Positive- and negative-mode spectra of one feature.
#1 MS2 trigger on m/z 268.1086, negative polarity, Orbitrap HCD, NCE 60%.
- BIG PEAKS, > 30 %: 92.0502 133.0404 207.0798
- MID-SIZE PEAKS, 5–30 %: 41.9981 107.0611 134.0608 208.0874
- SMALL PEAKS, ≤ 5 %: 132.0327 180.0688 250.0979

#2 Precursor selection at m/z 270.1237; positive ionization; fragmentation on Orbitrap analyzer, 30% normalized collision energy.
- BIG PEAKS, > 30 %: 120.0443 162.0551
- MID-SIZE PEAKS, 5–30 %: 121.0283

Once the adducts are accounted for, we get 269.1159 from 268.1086 as [M-H]-; 269.1164 from 270.1237 as [M+H]+.
What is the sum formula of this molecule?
C15H15N3O2
Exercise: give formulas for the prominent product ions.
from the [M+H]+ precursor, 162.0551 C9H8NO2+; 120.0443 C7H6NO+
Predicted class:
Benzene and substituted derivatives / Anilides
Any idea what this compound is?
Tacedinaline
What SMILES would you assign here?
CC(=O)Nc1ccc(C(=O)Nc2ccccc2N)cc1
